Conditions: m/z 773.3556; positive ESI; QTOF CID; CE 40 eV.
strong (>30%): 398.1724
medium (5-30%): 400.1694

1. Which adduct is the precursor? [2M+Na]+
2. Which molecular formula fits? C19H26ClN5O
